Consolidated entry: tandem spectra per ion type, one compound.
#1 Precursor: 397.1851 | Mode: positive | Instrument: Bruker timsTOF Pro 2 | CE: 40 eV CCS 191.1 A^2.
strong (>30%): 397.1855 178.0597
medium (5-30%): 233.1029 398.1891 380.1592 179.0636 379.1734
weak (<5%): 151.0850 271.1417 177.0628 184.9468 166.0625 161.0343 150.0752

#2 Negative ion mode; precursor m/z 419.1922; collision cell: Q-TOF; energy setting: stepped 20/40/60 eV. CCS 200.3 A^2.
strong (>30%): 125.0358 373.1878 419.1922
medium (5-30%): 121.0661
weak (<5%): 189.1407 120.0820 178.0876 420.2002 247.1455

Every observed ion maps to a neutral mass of 374.1959 from 397.1851 as [M+Na]+, 374.1940 from 419.1922 as [M+HCOO]-.
Formula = C19H26N4O4
Fragments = from the [M+HCOO]- precursor, 373.1878 C19H25N4O4-; 189.1407 C12H17N2-; 125.0358 C5H5N2O2-; 121.0661 C8H9O-; 120.0820 C8H10N-
Smiles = Cc1cc(C)cc(OCC(=O)N2CCN(C(=O)C3(NC(N)=O)CC3)CC2)c1
